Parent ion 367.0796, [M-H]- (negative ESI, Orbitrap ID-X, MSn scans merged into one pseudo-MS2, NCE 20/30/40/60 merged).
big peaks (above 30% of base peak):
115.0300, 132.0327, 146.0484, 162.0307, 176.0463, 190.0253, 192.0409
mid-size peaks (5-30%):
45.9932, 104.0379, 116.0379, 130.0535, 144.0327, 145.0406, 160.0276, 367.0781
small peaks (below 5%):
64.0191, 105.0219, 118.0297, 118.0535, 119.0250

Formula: C16H12N6O5
Groups: nitro; benzene ring; imidazole
Smiles: O=[N+]([O-])c1ccc2nc(COCc3nc4ccc([N+](=O)[O-])cc4[nH]3)[nH]c2c1
